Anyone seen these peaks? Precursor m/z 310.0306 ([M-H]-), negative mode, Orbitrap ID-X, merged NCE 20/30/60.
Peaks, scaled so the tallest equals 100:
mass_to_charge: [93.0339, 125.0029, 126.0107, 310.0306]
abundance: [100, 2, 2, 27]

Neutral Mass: 311.0383
Formula: C14H14ClNO3S
Smiles: O=S(=O)(CCOc1ccccc1)Nc1cccc(Cl)c1
